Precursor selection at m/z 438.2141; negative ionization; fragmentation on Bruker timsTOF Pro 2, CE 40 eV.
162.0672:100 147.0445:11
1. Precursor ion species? [M+HCOO]-
2. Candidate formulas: C22H27N5O2 (-1.5 ppm), C13H29FN9O2P (-1.8 ppm), C14H28FN7O5 (+5.9 ppm), C18H35NO6S (-6.6 ppm), C25H31NOS (+8.3 ppm); 44 CHNOPSFCl formulas within 10 ppm
3. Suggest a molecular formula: C22H27N5O2
4. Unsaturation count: 12
5. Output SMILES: Cn1nc(-c2ccco2)cc1NC(=O)NC1CCN(CCc2ccccc2)CC1
